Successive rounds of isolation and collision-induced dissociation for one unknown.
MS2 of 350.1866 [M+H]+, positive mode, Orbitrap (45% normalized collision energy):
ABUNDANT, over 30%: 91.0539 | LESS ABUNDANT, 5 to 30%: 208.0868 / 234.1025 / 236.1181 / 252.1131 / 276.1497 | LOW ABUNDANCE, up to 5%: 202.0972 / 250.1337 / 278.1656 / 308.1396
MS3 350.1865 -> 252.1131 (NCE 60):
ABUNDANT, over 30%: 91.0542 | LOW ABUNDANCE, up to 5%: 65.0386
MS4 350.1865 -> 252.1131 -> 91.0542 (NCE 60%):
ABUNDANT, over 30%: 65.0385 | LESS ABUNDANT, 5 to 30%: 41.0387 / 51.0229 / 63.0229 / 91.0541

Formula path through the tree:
C21H24N3O2+ -(C6H10O)-> C15H14N3O+ -(C8H7N3O)-> C7H7+
Which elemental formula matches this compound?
C21H23N3O2
Annotated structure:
CCOC(=O)c1nc(N(Cc2ccccc2)C(C)C)c2ccccc2n1
